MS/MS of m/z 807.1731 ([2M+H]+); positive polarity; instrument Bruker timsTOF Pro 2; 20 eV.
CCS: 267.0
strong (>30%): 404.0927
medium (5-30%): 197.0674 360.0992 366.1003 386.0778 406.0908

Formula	C18H17N3O6S
Rdbe	12
